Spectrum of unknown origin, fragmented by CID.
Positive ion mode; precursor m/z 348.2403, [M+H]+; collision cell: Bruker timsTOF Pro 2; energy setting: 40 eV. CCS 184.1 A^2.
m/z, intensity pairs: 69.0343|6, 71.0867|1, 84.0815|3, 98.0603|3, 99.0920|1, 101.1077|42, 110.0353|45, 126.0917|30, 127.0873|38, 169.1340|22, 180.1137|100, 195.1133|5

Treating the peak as [M+H]+ leaves a neutral of 348.2403 - 1.0073 = 347.2330 Da.
At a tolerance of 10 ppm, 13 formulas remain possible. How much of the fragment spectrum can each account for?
C18H29N5O2 +2.6 ppm, 100%
C13H30ClN9 +5.1 ppm, 85%
C13H27F2N9 -7.8 ppm, 83%
C16H28F3N5 +9.6 ppm, 83%
Note: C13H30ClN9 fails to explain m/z 127.0873, but C18H29N5O2 accounts for it as C6H11N2O+.
C18H29N5O2 (+2.6 ppm, RDBE 7) gives the best fit to the product ions.
Key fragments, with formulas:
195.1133 C10H15N2O2+, loss of C8H15N3
180.1137 C9H14N3O+, loss of C9H16N2O
169.1340 C9H17N2O+, loss of C9H13N3O
127.0873 C6H11N2O+, loss of C12H19N3O
126.0917 C7H12NO+, loss of C11H18N4O
110.0353 C4H4N3O+, loss of C14H26N2O
101.1077 C5H13N2+, loss of C13H17N3O2
84.0815 C5H10N+, loss of C13H20N4O2
69.0343 C4H5O+, loss of C14H25N5O
Here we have 4-cyclopropanecarbonyl-N-[1-(3-methylbutyl)-1H-pyrazol-3-yl]-1,4-diazepane-1-carboxamide, C18H29N5O2, whose SMILES is CC(C)CCn1ccc(NC(=O)N2CCCN(C(=O)C3CC3)CC2)n1.
